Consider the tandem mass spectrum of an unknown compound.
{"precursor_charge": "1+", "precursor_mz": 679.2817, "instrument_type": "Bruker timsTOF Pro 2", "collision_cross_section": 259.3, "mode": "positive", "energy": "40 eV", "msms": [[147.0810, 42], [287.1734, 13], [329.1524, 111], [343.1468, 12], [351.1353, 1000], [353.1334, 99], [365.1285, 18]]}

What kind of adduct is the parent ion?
[2M+Na]+
Anyone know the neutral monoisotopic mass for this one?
328.1457
Which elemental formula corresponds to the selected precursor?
C30H48N4NaO8S2+
Neutral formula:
C15H24N2O4S
Structure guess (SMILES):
Cc1cc(CS(=O)(=O)C(C)C(=O)N2CC(C)CC(C)C2)no1
